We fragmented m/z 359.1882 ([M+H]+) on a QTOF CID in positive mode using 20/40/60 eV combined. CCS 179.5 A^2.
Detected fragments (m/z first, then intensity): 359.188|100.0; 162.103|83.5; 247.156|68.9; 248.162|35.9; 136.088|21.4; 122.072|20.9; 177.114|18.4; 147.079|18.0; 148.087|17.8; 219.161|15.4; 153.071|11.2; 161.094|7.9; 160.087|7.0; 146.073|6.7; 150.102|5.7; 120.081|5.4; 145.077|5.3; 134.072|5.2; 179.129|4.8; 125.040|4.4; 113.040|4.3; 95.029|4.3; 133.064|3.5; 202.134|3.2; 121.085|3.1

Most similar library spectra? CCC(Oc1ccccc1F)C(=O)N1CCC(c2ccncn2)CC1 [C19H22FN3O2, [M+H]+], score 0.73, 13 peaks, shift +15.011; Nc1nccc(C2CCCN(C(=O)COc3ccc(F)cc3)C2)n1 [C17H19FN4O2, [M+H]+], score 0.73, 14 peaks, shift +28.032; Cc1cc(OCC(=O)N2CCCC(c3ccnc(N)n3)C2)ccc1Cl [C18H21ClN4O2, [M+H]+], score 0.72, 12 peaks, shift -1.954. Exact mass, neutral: 358.1805. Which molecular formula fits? C19H23FN4O2. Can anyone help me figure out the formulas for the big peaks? 248.162 C15H22NO2+, 247.156 C13H19N4O+, 160.087 C9H10N3+, 153.071 C9H10FO+, 150.102 C8H12N3+, 148.087 C8H10N3+, 147.079 C10H11O+, 122.072 C6H8N3+. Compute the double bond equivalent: 10. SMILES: CC(C)(Oc1ccc(F)cc1)C(=O)N1CCCC(c2ccnc(N)n2)C1.
